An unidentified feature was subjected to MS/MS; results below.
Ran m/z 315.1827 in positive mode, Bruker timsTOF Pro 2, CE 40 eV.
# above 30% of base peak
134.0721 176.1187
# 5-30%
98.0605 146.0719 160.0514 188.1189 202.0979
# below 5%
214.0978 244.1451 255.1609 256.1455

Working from [M+H]+: M = 315.1827 - 1.0073 = 314.1754 Da.
Candidates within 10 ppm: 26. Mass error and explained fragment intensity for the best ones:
C15H27N2O3P -1.6 ppm, 100%
C16H27ClN2O2 -2.2 ppm, 100%
C17H22N4O2 +3.7 ppm, 100%
Coverage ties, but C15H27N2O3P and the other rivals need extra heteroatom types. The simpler C17H22N4O2 is right (+3.7 ppm; RDBE 9).
Annotated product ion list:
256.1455 C15H18N3O+, loss of C2H5NO
255.1609 C15H19N4+, loss of C2H4O2
202.0979 C11H12N3O+, loss of C6H11NO
188.1189 C11H14N3+, loss of C6H9NO2
176.1187 C10H14N3+, loss of C7H9NO2
160.0514 C8H6N3O+, loss of C9H17NO
146.0719 C8H8N3+, loss of C9H15NO2
134.0721 C7H8N3+, loss of C10H15NO2
98.0605 C5H8NO+, loss of C12H15N3O
The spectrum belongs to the C17H22N4O2 compound CCCn1c(NC(=O)C2CCN(C(C)=O)C2)nc2ccccc21.
